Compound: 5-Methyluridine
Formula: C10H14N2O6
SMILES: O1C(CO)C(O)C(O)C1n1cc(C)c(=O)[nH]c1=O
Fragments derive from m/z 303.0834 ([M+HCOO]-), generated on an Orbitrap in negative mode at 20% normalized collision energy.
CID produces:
BEGIN PEAKS
(257.077 : 100) = C10H13N2O6-
(214.071 : 3) = C9H12NO5-
(167.046 : 11) = C7H7N2O3-
(125.035 : 15) = C5H5N2O2-
(124.040 : 3) = C6H6NO2-
(41.998 : 4) = CNO-
END PEAKS
